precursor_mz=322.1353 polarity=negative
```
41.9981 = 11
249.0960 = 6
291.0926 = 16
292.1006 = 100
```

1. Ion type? [M-H]-
2. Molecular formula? C19H18FN3O
3. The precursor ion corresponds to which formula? C19H17FN3O-
4. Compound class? Indoles
5. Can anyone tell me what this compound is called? Rucaparib
6. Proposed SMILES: CNCc1ccc(-c2[nH]c3cc(F)cc4c3c2CCNC4=O)cc1
7. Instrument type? Orbitrap ID-X
8. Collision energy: NCE 60%
